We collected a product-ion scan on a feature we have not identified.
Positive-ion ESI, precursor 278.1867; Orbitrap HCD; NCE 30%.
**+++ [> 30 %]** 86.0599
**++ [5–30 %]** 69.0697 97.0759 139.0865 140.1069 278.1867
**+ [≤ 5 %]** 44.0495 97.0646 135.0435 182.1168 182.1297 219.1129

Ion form [M+H]+; neutral M computed as 278.1867 - 1.0073 = 277.1794.
For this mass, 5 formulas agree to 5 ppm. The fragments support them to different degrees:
C15H23N3O2 +1.4 ppm, 100%
C12H24FN3O3 -2.7 ppm, 95%
C13H28NO3P -4.5 ppm, 90%
The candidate C15H23N3O2 wins on explained fragment intensity; error +1.4 ppm, RDBE 6.
Key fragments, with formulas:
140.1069 C8H14NO+, loss of C7H10N2O
139.0865 C7H11N2O+, loss of C8H13NO
97.0759 C5H9N2+, loss of C10H15NO2
97.0646 C6H9O+, loss of C9H15N3O
86.0599 C4H8NO+, loss of C11H16N2O
69.0697 C5H9+, loss of C10H15N3O2
All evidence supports C15H23N3O2 with the connectivity Cc1n[nH]c(C)c1C1COCCN1C(=O)C1CCCC1.
